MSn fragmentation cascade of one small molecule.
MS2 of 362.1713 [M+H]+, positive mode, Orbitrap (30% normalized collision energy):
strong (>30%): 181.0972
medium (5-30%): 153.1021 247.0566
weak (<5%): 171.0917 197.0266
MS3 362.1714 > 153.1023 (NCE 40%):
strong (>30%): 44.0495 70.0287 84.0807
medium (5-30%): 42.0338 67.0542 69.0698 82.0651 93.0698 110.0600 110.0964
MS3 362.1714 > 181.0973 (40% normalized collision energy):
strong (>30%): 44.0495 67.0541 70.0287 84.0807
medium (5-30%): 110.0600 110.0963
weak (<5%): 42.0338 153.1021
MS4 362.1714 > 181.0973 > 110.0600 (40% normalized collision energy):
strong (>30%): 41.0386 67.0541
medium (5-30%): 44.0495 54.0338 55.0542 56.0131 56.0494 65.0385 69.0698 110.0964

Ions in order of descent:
C18H24N3O5+ -(C10H11NO4)-> C8H13N2O+
C18H24N3O5+ -(C9H11NO3)-> C9H13N2O2+ -(C3H5NO)-> C6H8NO+
Formula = C18H23N3O5
Smiles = COc1ccc(NC(=O)C(C)N2C(=O)NC3(CCCC3)C2=O)cc1OC
